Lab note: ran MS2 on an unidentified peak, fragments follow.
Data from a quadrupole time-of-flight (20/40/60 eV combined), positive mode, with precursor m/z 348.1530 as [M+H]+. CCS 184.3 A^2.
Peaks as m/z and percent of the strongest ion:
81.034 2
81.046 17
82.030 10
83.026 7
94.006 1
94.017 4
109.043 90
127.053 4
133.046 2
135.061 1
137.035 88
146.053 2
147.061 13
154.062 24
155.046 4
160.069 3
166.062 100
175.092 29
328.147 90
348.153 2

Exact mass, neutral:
347.1445
What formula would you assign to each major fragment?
328.147 C18H19FN3O2+; 166.062 C7H8N3O2+; 154.062 C6H8N3O2+; 147.061 C10H8F+; 137.035 C6H5N2O2+
Empirical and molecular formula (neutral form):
C18H19F2N3O2
SMILES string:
COc1ccc(C(=O)N2CCC(C(F)c3ccccc3F)CC2)nn1
